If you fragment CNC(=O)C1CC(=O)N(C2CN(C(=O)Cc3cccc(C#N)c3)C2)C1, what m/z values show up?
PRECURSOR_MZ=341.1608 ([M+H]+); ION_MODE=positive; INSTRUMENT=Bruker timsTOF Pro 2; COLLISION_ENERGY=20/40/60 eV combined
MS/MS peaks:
[
• [181.098,1.00]
• [199.108,0.97]
• [341.162,0.93]
• [126.055,0.88]
• [143.082,0.42]
• [169.098,0.36]
• [140.071,0.32]
• [155.082,0.32]
• [114.055,0.29]
• [116.050,0.27]
• [198.124,0.24]
• [96.081,0.23]
• [180.113,0.21]
• [122.061,0.15]
• [94.065,0.10]
• [98.061,0.09]
]
